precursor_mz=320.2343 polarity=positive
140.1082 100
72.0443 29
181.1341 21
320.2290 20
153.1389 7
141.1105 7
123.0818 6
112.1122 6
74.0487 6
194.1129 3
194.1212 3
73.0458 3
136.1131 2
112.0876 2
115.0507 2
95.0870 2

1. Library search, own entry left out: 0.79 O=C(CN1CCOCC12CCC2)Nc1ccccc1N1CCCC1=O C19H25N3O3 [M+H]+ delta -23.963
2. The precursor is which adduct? [M+H-H2O]+
3. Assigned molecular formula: C18H31N3O3
4. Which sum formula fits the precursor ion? C18H30N3O2+
5. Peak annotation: 181.1341 C10H17N2O+; 140.1082 C8H14NO+; 72.0443 C3H6NO+
6. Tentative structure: CC(=O)NC1(C(=O)NCCC(=O)NC2CCCC2)CCC(C)CC1
7. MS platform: Bruker timsTOF Pro 2
8. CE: 40 eV
9. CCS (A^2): 182.5
